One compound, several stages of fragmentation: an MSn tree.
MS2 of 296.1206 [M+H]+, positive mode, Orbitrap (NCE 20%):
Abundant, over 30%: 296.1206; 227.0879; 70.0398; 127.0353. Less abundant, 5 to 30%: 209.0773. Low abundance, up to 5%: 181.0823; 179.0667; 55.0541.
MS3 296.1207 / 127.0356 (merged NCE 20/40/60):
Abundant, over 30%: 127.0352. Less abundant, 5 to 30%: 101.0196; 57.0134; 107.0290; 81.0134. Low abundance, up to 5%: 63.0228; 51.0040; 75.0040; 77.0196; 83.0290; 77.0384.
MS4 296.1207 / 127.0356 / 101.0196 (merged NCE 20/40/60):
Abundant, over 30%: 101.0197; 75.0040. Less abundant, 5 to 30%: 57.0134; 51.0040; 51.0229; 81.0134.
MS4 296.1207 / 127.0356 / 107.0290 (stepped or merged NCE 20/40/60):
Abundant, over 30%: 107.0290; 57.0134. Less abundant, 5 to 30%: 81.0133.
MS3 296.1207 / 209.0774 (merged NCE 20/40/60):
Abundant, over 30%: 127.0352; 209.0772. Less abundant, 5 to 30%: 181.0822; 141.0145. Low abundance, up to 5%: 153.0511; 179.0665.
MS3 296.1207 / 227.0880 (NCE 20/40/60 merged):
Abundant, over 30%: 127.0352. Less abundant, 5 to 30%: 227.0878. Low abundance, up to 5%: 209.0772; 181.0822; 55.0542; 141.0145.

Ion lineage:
C14H16F2N3O2+, minus C7H11N3O2 gives C7H5F2+, minus C2H2 gives C5H3F2+
C14H16F2N3O2+, minus C7H11N3O2 gives C7H5F2+, minus FH gives C7H4F+
C14H16F2N3O2+, minus C2H5N3O gives C12H11F2O+
C14H16F2N3O2+, minus C2H3N3 gives C12H13F2O2+
FORMULA: C14H15F2N3O2
SMILES: OCC1COC(Cn2cncn2)(c2ccc(F)cc2F)C1
